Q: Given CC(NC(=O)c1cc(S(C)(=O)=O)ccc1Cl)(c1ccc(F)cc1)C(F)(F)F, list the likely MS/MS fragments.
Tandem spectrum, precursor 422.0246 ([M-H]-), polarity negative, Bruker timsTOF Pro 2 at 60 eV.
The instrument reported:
(237.0608 100%)
(162.0360 24%) "C9H5FNO-"
(274.0076 23%)
(68.9963 14%) "CF3-"
(257.0084 6%)
(236.0494 4%)
(258.0158 4%)
(209.0670 3%)
(236.0542 3%)
(166.0078 2%)
(238.0040 2%)
(180.9870 2%)
